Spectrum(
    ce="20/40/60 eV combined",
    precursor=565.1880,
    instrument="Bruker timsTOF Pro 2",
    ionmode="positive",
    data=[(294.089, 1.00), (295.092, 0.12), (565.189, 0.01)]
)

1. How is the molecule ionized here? [2M+Na]+
2. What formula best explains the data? C11H17N3O3S
